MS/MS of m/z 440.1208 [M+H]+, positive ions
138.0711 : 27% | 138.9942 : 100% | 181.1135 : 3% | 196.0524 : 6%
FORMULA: C20H23ClFN3O3S
GROUPS: amide, aniline nitrogen, sulfonamide, benzene ring, piperazine, aryl fluoride, aryl chloride
SMILES: O=C(NCCCS(=O)(=O)N1CCN(c2ccc(F)cc2)CC1)c1ccc(Cl)cc1
INSTRUMENT: Orbitrap ID-X
COLLISION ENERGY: 60% (normalized)
